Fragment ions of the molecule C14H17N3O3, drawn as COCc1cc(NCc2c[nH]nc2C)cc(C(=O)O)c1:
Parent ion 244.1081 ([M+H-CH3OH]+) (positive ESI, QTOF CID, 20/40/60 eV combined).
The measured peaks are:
#m/z	intensidade	atribuição
77.0393	0.23	C6H5+
79.0547	0.07	C6H7+
89.0392	0.05	C7H5+
91.0550	0.06	C7H7+
105.0343	0.05	C7H5O+
107.0497	0.03	C7H7O+
116.0506	0.04	C8H6N+
117.0579	0.05	C8H7N+
133.0292	0.07	C8H5O2+
134.0611	0.06	C8H8NO+
135.0442	0.10	C8H7O2+
162.0553	1.00	C9H8NO2+
226.0976	0.02	C13H12N3O+
244.1088	0.09	C13H14N3O2+
